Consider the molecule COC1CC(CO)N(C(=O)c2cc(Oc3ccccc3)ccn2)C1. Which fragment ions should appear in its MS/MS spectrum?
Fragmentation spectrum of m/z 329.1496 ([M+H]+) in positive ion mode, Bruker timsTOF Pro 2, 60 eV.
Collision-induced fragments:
msms <- data.frame(mz = c(67.0416, 77.0385, 80.0496, 82.0651, 89.0389, 114.0913, 115.0547, 127.0540, 140.0503, 142.0655, 143.0493, 152.0500, 169.0525, 170.0604, 239.0818),
  i = c(0.03, 0.13, 0.06, 0.11, 0.03, 0.04, 1.00, 0.03, 0.12, 0.10, 0.04, 0.12, 0.04, 0.70, 0.03),
  ion = c("C4H5N+", "C6H5+", "C5H6N+", "C5H8N+", NA, "C6H12NO+", NA, NA, "C10H6N+", "C10H8N+", NA, "C11H6N+", "C11H7NO+", "C11H8NO+", "C14H11N2O2+"))
